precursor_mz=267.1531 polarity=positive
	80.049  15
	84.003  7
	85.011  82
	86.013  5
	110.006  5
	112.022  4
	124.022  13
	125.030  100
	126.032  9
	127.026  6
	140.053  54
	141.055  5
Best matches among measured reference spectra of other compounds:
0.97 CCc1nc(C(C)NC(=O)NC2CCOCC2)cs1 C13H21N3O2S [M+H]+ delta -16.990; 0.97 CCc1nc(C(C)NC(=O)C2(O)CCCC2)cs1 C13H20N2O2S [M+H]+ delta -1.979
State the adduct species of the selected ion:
[M+H]+
Proposed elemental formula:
C14H22N2OS
Annotate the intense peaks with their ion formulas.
140.053 C7H10NS+, 125.030 C6H7NS+, 124.022 C6H6NS+, 112.022 C5H6NS+, 110.006 C5H4NS+, 80.049 C5H6N+
Detected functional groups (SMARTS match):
amide, thiazole
Structural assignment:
CCc1nc(C(C)NC(=O)CC2CCCC2)cs1
Annotated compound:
2-cyclopentyl-N-[1-(2-ethyl-1,3-thiazol-4-yl)ethyl]acetamide
Instrument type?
Bruker timsTOF Pro 2
Energy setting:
60 eV
CCS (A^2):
164.4
